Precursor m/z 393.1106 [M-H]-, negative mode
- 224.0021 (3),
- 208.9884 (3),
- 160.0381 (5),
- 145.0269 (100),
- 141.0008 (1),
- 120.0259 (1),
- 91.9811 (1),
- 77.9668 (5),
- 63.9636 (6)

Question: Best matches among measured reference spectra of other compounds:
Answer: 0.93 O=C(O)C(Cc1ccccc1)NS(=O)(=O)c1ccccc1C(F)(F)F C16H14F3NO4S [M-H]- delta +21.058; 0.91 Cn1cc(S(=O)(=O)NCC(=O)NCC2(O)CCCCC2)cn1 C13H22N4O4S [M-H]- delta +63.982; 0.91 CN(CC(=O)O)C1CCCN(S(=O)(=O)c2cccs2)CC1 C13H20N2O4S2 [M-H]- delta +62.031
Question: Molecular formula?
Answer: C16H21F3N2O4S
Question: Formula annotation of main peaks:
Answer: 208.9884 C7H4F3O2S-, 145.0269 C7H4F3-, 77.9668 NO2S-, 63.9636 O2S-
Question: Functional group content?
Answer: carboxylic acid; tertiary amine; sulfonamide; benzene ring; piperidine; trifluoromethyl
Question: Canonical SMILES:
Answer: CCN(CC(=O)O)C1CCN(S(=O)(=O)c2ccccc2C(F)(F)F)CC1
Question: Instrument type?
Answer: Bruker timsTOF Pro 2
Question: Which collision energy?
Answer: 60 eV
Question: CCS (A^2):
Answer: 180.4
